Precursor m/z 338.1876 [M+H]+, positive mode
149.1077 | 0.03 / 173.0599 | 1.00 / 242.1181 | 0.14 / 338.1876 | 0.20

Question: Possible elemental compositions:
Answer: C12H25ClFN7O (+3.0 ppm), C20H23N3O2 (+3.8 ppm), C15H29FNO4P (-4.4 ppm); 15 CHNOPSFCl formulas within 5 ppm
Question: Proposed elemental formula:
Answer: C20H23N3O2
Question: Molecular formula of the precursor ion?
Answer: C20H24N3O2+
Question: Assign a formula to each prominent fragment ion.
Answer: 242.1181 C15H16NO2+, 173.0599 C11H9O2+
Question: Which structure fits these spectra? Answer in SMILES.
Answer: CCc1ccc2occ(C(=O)N3CCCC3c3cn(C)nc3C)c2c1
Question: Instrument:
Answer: Orbitrap ID-X
Question: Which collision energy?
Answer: NCE 20%
